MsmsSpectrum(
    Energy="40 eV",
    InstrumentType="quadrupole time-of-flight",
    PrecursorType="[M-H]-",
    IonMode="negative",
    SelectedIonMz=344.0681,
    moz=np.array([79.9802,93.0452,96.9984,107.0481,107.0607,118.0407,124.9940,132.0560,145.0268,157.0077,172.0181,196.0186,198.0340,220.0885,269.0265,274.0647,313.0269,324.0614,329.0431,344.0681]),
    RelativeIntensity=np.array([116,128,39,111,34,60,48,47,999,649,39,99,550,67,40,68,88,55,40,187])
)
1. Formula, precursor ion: C14H13F3N3O2S-
2. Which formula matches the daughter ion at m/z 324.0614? C14H12F2N3O2S-
3. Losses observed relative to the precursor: FH (hydrogen fluoride) to 324.0614
4. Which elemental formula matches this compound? C14H14F3N3O2S
5. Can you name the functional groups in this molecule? aniline nitrogen, sulfonamide, benzene ring, pyridine, trifluoromethyl
6. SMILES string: CC(Nc1ncccc1S(N)(=O)=O)c1ccccc1C(F)(F)F
